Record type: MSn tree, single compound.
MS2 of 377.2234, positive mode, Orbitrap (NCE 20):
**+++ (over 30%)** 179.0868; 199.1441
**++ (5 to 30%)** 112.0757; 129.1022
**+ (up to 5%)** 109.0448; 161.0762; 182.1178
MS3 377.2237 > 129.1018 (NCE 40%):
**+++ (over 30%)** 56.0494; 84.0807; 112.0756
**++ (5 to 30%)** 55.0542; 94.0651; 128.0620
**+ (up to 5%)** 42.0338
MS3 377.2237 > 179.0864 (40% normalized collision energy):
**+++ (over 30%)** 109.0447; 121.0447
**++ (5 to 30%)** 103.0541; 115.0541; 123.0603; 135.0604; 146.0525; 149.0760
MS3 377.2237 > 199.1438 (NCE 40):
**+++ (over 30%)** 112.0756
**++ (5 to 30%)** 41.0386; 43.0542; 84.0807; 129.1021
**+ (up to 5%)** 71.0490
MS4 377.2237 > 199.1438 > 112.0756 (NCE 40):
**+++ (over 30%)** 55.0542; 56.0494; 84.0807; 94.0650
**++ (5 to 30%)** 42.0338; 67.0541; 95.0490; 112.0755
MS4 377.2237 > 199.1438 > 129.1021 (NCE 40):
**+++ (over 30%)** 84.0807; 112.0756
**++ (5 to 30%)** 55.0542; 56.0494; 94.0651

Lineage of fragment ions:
C21H30FN2O3+ -(C15H17FO2)-> C6H13N2O+
C21H30FN2O3+ -(C10H18N2O2)-> C11H12FO+
C21H30FN2O3+ -(C11H11FO)-> C10H19N2O2+ -(C4H9NO)-> C6H10NO+
C21H30FN2O3+ -(C11H11FO)-> C10H19N2O2+ -(C4H6O)-> C6H13N2O+
ADDUCT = [M+H]+
FORMULA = C21H29FN2O3
SMILES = CC(C)C(=O)N1CCC(C(=O)NC2(c3ccc(F)cc3)CCOCC2)CC1
